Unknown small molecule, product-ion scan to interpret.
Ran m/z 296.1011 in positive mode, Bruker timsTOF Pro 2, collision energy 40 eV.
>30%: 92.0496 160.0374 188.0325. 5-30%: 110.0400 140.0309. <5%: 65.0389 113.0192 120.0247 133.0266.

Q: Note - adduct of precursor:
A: [M+H]+
Q: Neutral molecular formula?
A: C14H12F3N3O
Q: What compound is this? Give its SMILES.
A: Cc1nc(C(F)(F)F)ccc1C(=O)NCc1ccccn1
